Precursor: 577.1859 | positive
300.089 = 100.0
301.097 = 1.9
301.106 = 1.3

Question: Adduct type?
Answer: [2M+Na]+
Question: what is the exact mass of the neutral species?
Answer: 277.0982
Question: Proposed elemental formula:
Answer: C14H16ClN3O
Question: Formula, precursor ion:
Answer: C28H32Cl2N6NaO2+
Question: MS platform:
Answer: Bruker timsTOF Pro 2
Question: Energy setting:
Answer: 40 eV
Question: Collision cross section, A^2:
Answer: 234.8
